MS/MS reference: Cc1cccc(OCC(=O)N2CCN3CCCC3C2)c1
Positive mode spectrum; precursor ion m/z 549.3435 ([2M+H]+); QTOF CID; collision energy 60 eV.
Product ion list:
BIG PEAKS [above 30% of base peak]	121.0631 [C8H9O+],125.1099,127.1230 [C7H15N2+],139.1227 [C8H15N2+],275.1757 [C16H23N2O2+]
MID-SIZE PEAKS [5-30%]	125.1308
